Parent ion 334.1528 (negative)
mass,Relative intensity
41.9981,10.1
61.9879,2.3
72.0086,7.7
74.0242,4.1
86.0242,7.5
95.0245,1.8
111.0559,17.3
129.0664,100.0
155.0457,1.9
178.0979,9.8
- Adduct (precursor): [M-H]-
- What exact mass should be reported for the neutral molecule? 335.1594
- Formulas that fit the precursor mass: C15H21N5O4 (+2.2 ppm), C11H25F3N3O3P (+4.5 ppm), C9H23F2N5O6 (-4.7 ppm); 16 CHNOPSFCl formulas within 5 ppm
- Which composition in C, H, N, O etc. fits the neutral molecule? C15H21N5O4
- Identify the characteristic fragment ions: 41.9981 = cyanate
- Functional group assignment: amide; urea; pyridine; morpholine
- Translate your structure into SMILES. NC(=O)C1CN(C(=O)Nc2ccc(N3CCOCC3)nc2)CCO1
- Name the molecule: N4-[6-(morpholin-4-yl)pyridin-3-yl]morpholine-2,4-dicarboxamide
- MS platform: Orbitrap ID-X
- Which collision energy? 30% (normalized)
